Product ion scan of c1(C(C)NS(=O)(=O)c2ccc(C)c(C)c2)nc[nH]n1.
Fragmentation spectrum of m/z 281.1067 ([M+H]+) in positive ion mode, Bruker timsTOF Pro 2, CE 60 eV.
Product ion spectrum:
69.0454 66
70.0401 48
77.0389 574
79.0544 370
91.0542 26
96.0561 999
103.0546 249
105.0702 276
